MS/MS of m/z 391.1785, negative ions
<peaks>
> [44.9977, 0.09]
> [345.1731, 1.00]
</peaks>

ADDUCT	[M+HCOO]-
NEUTRAL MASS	346.1805
FORMULA	C18H23FN4O2
NEUTRAL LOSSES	CH2O2 (formic acid from the adduct) to 345.1731
RDBE	9
SMILES	c1(CCC)c(NC(=O)N2CCC(O)CC2)cnn1-c1cccc(F)c1
INSTRUMENT	Orbitrap ID-X
COLLISION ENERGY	NCE 15%
